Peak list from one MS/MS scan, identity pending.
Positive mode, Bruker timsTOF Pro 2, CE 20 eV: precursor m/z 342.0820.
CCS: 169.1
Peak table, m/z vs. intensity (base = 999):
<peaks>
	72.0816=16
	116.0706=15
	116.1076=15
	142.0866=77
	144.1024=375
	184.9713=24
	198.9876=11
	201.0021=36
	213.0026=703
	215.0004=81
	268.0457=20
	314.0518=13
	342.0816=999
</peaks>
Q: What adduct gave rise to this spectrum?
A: [M+H]+
Q: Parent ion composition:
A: C14H21BrN3O2+
Q: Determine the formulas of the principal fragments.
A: 213.0026 C8H10BrN2+, 201.0021 C7H10BrN2+, 144.1024 C7H14NO2+, 142.0866 C7H12NO2+
Q: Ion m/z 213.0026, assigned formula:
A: C8H10BrN2+
Q: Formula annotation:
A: C14H20BrN3O2
Q: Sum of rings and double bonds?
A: 6
Q: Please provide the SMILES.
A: c1nc(N2CCCN(CC(=O)OCC)CC2)ccc1Br
